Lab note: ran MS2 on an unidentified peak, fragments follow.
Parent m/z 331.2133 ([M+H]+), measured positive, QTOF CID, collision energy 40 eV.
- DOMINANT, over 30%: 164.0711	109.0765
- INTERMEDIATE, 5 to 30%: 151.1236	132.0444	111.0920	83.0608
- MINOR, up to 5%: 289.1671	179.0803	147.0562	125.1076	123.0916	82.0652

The [M+H]+ assignment implies a neutral mass of 331.2133 - 1.0073 = 330.2060 Da.
Within 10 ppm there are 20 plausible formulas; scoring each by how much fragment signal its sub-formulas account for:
C18H26N4O2 +1.4 ppm, 99%
C13H27ClN8 +3.9 ppm, 71%
C11H23FN10O +6.0 ppm, 71%
C16H25F3N4 +8.8 ppm, 71%
C14H22N10 +9.5 ppm, 70%
Top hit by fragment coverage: C18H26N4O2 [+1.4 ppm, RDBE 8]
MS2 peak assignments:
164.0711 C9H10NO2+, loss of C9H17N3
151.1236 C9H15N2+, loss of C9H12N2O2
132.0444 C8H6NO+, loss of C10H21N3O
125.1076 C7H13N2+, loss of C11H14N2O2
123.0916 C7H11N2+, loss of C11H16N2O2
111.0920 C6H11N2+, loss of C12H16N2O2
109.0765 C6H9N2+, loss of C12H18N2O2
83.0608 C4H7N2+, loss of C14H20N2O2
Fragments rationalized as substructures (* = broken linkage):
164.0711 *Cc1ccc(NC(=O)OC)cc1
151.1236 *C(C)c1cnn(C(C)C)c1C
132.0444 *Cc1ccc(NC(*)=O)cc1
125.1076 *c1cnn(C(C)C)c1C
Result: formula C18H26N4O2, SMILES COC(=O)Nc1ccc(CNC(C)c2cnn(C(C)C)c2C)cc1
